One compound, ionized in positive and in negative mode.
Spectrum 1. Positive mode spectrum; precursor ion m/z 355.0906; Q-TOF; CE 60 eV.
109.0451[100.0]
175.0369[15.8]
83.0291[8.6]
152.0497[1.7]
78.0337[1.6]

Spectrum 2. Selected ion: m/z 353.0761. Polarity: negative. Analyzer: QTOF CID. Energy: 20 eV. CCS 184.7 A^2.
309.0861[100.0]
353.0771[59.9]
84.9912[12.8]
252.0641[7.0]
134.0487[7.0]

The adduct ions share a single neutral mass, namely 354.0833 from 355.0906 as [M+H]+, 354.0834 from 353.0761 as [M-H]-.
Neutral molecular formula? C16H13F3N2O4
Exercise: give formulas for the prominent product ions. from the [M+H]+ precursor, 175.0369 C8H6F3O+
Identify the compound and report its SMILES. CN(Cc1ccccc1OC(F)(F)F)C(=O)c1ccc(C(=O)O)nc1
